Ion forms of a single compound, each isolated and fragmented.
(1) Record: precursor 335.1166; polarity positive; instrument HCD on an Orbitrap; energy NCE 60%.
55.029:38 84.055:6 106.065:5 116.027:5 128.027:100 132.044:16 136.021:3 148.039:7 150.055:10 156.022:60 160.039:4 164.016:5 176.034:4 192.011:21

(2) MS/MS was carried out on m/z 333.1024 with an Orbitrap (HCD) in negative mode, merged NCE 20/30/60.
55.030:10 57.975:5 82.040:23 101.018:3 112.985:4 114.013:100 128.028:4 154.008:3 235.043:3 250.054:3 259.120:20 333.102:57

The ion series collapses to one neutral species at 334.1093 from 335.1166 as [M+H]+; 334.1097 from 333.1024 as [M-H]-.
What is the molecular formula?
C15H18N4O3S
Annotate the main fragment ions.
from the [M-H]- precursor, 235.043 C12H11O3S-, 128.028 C4H6N3S-, 114.013 C3H4N3S-, 82.040 C3H4N3-, 57.975 CNS-
Resolved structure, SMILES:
CC(C)OC(=O)c1cccc(NC(=O)CSc2nncn2C)c1
Identify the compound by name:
isopropyl 3-({[(4-methyl-4H-1,2,4-triazol-3-yl)sulfanyl]acetyl}amino)benzoate
